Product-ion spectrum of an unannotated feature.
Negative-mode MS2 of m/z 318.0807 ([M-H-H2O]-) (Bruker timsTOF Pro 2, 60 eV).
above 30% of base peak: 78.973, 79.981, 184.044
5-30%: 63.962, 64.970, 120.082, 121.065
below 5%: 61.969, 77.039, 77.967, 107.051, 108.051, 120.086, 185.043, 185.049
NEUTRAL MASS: 337.0984
PRECURSOR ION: C16H16NO4S-
FRAGMENTS: 184.044 C8H10NO2S-; 120.082 C8H10N-; 107.051 C7H7O-; 77.039 C6H5-; 64.970 HO2S-; 63.962 O2S-
FORMULA: C16H19NO5S
RDBE: 8
GROUPS: carboxylic acid; amide; benzene ring
SMILES: CS(=O)(=O)Cc1ccccc1CNC(=O)C1(C(=O)O)CC=CC1
